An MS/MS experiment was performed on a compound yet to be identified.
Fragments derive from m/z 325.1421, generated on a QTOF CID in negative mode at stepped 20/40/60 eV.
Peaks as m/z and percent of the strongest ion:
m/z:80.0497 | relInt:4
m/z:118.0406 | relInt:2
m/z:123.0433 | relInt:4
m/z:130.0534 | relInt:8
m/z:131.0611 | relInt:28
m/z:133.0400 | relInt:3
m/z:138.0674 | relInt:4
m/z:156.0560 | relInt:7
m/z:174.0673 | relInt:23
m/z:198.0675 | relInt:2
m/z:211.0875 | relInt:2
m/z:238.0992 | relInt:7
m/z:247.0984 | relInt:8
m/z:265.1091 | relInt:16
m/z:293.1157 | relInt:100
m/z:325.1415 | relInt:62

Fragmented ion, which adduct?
[M-H]-
Deduce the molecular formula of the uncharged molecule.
C16H18N6O2
Notes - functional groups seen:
amide, methoxy, benzene ring, pyrrolidine, pyrazole
Translate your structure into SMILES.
COC1CN(C(=O)c2cc(C)cc3c[nH]nc23)CC1c1c[nH]nn1
